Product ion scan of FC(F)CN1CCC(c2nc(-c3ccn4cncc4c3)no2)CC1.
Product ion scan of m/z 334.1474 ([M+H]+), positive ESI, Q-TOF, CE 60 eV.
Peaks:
(133.041 1000)|(144.059 789)|(117.045 566)
(160.052 470)|(132.057 254)|(96.082 249)
(146.076 216)|(213.083 170)|(105.046 143)
(120.062 131)|(148.094 120)|(92.032 115)
(158.077 102)|(93.058 100)|(90.035 98)
(78.035 96)|(107.074 96)|(94.066 94)
(98.097 93)|(94.047 77)
